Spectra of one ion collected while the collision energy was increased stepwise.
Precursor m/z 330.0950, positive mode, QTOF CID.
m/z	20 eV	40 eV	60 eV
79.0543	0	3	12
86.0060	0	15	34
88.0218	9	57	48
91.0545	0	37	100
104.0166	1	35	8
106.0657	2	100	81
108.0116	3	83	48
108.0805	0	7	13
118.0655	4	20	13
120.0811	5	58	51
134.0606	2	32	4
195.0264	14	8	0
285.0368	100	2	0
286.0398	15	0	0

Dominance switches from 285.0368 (C11H13N2O3S2+) to 91.0545 (C7H7+) across the collision energy range.
Which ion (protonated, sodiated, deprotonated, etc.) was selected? [M+H]+. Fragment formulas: 285.0368 C11H13N2O3S2+, 134.0606 C8H8NO+, 120.0811 C8H10N+, 118.0655 C8H8N+, 108.0805 C7H10N+, 108.0116 C2H6NO2S+, 106.0657 C7H8N+, 104.0166 C3H6NOS+. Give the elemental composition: C13H19N3O3S2. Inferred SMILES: N(C(=O)C1CSCN1S(=O)(=O)N(C)C)c1ccccc1C.
